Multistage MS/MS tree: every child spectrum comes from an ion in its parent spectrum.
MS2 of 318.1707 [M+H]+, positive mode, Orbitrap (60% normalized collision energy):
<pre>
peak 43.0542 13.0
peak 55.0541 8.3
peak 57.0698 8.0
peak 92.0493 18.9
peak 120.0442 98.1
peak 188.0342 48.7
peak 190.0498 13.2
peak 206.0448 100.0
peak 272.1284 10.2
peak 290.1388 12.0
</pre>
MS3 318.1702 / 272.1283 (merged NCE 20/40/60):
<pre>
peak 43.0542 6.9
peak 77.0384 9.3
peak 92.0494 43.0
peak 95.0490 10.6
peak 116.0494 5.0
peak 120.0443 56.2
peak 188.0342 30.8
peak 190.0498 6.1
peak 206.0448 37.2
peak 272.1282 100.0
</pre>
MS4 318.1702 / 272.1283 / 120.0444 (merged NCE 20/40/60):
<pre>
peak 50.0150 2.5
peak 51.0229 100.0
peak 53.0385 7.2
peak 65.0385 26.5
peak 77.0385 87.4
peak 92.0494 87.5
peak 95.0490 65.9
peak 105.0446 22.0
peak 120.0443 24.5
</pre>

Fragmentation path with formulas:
C18H24NO4+, minus C2H6O gives C16H18NO3+
formula	C18H23NO4
smiles	n1(CCCCCC)c(=O)c(C(=O)OCC)c(O)c2ccccc21
